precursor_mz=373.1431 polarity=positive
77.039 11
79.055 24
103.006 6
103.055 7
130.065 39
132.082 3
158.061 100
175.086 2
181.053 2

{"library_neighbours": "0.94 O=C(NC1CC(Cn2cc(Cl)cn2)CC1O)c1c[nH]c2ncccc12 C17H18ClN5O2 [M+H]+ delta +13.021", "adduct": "[M+H]+", "formula": "C19H21ClN4O2", "precursor_ion": "C19H22ClN4O2+", "fragments": "158.061 C10H8NO+, 130.065 C9H8N+, 103.055 C8H7+, 79.055 C6H7+, 77.039 C6H5+", "smiles": "Cc1cc(C#N)cc(C)c1C(=O)NC1CC(Cn2cc(Cl)cn2)CC1O", "instrument": "Bruker timsTOF Pro 2", "collision_energy": "40 eV", "ccs": "194.3"}
